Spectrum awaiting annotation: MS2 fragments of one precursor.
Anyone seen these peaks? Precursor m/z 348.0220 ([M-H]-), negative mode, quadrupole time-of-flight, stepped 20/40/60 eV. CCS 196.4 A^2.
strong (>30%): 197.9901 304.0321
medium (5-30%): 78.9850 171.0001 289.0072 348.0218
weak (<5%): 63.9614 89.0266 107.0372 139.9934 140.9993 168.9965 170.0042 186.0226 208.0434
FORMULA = C12H15NO7S2
SMILES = COc1cc(C(=O)O)ccc1S(=O)(=O)NC1CCS(=O)(=O)C1
